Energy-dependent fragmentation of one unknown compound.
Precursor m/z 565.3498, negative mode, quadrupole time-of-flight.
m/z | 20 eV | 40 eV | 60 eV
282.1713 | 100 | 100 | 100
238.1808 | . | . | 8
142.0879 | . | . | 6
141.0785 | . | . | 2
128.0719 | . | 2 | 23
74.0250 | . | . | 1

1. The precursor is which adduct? [2M-H]-
2. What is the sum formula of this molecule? C15H25NO4
3. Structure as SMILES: CC1CCCCC1OCC(=O)N1CCC(C(=O)O)CC1
4. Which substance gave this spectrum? 1-{2-[(2-methylcyclohexyl)oxy]acetyl}piperidine-4-carboxylic acid
